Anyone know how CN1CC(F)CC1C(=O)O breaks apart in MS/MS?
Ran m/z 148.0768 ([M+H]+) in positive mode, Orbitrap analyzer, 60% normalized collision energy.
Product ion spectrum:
m/z | I(rel)
67.0413 | 100
80.0491 | 21
82.0648 | 999
102.0711 | 274
